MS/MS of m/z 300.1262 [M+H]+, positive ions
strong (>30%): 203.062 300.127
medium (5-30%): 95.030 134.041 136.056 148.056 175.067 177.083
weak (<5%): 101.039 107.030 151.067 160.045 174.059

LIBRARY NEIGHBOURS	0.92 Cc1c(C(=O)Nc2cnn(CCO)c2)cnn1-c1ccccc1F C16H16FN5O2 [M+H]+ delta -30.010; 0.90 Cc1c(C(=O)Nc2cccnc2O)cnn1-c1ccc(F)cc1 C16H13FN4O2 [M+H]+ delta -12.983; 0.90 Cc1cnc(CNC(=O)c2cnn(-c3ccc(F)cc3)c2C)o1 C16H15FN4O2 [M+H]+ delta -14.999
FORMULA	C15H14FN5O
SMILES	Cc1c(C(=O)Nc2cnn(C)c2)cnn1-c1ccc(F)cc1
INSTRUMENT	Bruker timsTOF Pro 2
COLLISION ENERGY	stepped 20/40/60 eV
CCS	178.4
